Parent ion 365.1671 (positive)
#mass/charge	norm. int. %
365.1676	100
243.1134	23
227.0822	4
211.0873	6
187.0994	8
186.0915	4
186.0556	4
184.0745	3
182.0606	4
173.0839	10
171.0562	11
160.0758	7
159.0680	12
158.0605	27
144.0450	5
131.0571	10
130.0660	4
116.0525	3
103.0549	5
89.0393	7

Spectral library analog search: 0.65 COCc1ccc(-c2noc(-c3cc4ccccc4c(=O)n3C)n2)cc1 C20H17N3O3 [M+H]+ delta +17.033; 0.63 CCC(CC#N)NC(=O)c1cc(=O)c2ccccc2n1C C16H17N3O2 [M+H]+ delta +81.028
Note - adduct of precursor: [M+H]+
Formula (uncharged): C22H21FN2O2
Sum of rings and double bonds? 13
Identify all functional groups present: amide; benzene ring; pyridine; aryl fluoride
Report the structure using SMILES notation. CC(c1ccccc1F)N(C(=O)c1cc2ccccc2c(=O)n1C)C1CC1
Instrument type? Bruker timsTOF Pro 2
Energy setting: stepped 20/40/60 eV
Collision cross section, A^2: 184.2
